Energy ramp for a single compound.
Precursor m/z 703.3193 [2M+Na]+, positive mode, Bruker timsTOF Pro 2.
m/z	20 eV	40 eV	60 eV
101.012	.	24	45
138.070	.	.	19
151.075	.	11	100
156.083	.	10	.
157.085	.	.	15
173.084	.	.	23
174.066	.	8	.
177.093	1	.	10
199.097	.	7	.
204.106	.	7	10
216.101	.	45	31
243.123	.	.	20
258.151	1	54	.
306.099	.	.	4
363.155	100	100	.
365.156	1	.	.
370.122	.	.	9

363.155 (C17H20N6NaO2+) dominates at low energy and 151.075 (C9H11O2+) at high energy.
Question: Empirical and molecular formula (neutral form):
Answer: C17H20N6O2
Question: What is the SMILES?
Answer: COc1ccc(CN(CC2CC2)c2ccc3nnnn3n2)c(OC)c1
